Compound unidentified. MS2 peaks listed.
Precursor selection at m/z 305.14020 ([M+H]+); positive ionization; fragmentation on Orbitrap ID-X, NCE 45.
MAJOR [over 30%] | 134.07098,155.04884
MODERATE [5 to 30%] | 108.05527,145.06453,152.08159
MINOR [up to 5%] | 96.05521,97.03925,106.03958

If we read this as [M+H]+, the neutral should be 305.14020 - 1.0073 = 304.1329 Da.
17 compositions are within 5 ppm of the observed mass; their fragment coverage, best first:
C18H16N4O +1.7 ppm, 100%
C15H17FN4O2 -2.1 ppm, 100%
C8H14F2N10O +3.0 ppm, 100%
C10H18ClFN8 +0.7 ppm, 99%
Candidate C18H16N4O preferred (+1.7 ppm, RDBE 13); candidates such as C15H17FN4O2 achieve the same coverage only with more heteroatom kinds.
Formulas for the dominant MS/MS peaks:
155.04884 C11H7O+, loss of C7H10N4
134.07098 C7H8N3+, loss of C11H9NO
108.05527 C5H6N3+, loss of C13H11NO
106.03958 C5H4N3+, loss of C13H13NO
96.05521 C4H6N3+, loss of C14H11NO
Proposed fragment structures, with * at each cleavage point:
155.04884 *C(=O)c1cccc2ccccc12
134.07098 *CC(C*)Nc1ncccn1
108.05527 *C(*)Nc1ncccn1
106.03958 *C(*)Nc1ncccn1
So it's c1(C(=O)N2CC(Nc3ncccn3)C2)cccc2ccccc12, which fits C18H16N4O.
